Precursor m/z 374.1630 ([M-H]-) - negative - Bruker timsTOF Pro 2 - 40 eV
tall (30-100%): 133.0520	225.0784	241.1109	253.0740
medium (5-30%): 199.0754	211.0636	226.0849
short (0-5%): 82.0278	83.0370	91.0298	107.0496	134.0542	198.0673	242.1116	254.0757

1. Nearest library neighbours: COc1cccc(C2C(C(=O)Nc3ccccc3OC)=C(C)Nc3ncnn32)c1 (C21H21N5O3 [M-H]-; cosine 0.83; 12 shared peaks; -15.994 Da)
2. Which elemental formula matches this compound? C21H21N5O2
3. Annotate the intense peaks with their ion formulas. 253.0740 C13H9N4O2-, 225.0784 C12H9N4O-, 133.0520 C6H5N4-
4. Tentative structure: COc1ccc(C2C(C(=O)Nc3ccccc3C)=C(C)Nc3ncnn32)cc1
